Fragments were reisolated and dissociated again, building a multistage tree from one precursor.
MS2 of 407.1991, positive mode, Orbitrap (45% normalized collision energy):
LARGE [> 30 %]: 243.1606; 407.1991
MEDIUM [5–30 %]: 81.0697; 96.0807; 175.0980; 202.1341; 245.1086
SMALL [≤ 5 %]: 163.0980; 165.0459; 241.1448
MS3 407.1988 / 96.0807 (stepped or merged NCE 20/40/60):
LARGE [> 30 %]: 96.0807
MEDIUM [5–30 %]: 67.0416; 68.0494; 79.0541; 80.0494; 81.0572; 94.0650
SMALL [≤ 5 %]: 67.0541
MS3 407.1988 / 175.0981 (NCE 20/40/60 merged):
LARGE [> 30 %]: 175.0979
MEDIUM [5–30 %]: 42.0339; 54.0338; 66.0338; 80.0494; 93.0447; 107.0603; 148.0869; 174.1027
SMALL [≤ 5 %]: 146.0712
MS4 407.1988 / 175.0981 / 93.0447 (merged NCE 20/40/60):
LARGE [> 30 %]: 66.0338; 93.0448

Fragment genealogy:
C22H24FN6O+, minus C16H14FN5O gives C6H10N+
C22H24FN6O+, minus C13H13FN2O gives C9H11N4+
State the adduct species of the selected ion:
[M+H]+
Chemical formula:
C22H23FN6O
Proposed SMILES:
Cc1cc(N2CCC(Cn3cnc4cc(F)ccc4c3=O)CC2)n2nc(C)cc2n1
